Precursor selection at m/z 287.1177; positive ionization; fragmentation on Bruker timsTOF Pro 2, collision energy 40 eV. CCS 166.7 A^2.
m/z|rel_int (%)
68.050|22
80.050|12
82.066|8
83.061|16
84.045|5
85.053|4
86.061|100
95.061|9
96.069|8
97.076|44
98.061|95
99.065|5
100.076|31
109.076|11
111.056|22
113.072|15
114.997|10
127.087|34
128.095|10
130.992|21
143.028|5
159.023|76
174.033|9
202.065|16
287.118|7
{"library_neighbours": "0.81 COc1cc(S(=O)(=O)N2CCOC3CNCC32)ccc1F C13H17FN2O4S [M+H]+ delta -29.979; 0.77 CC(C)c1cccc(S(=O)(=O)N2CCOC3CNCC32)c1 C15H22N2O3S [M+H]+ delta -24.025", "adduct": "[M+H]+", "candidate_formulas": "C12H24Cl2O3 (+0.6 ppm), C11H18N4O3S (+1.6 ppm), C10H23ClN2O3S (-4.8 ppm); 32 CHNOPSFCl formulas within 10 ppm", "formula": "C11H18N4O3S", "fragments": "159.023 C5H7N2O2S+; 127.087 C6H11N2O+; 98.061 C5H8NO+; 97.076 C5H9N2+; 86.061 C4H8NO+", "smiles": "n1ccc(S(=O)(=O)N2CCOC3CNCC32)n1CC"}
